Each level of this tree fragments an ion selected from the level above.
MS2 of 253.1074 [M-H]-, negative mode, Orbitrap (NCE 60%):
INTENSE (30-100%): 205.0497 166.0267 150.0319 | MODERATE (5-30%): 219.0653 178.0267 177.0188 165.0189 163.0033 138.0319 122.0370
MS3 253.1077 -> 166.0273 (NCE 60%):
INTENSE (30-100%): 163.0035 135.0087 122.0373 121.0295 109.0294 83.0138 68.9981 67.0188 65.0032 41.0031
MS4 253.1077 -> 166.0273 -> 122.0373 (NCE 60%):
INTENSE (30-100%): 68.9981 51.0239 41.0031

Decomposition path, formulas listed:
C13H17O5- -(C5H11O)-> C8H6O4- -(CO2)-> C7H6O2-
Assigned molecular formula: C13H18O5. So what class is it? Organic oxygen compounds > Organooxygen compounds > Carbonyl compounds. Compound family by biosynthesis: Polyketides > Phloroglucinols. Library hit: Phomalone. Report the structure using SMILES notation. CCCC(=O)c1c(OC)cc(O)c(CCO)c1O.
